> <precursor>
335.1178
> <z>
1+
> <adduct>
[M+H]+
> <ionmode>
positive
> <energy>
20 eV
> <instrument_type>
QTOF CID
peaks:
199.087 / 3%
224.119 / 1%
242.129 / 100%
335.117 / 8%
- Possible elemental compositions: C15H18N4O3S (+1.7 ppm), C10H22O12 (-1.8 ppm), C11H23FO8S (+2.3 ppm), C15H18F4N2S (-6.5 ppm), C10H24FN2O5PS (-6.7 ppm); 78 CHNOPSFCl formulas within 10 ppm
- What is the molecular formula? C15H18N4O3S
- Annotate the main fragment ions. 242.129 C14H16N3O+, 199.087 C12H11N2O+
- What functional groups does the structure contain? amide, sulfonamide, benzene ring, pyridine, piperazine
- Resolved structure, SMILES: CNS(=O)(=O)N1CCN(C(=O)c2nccc3ccccc23)CC1
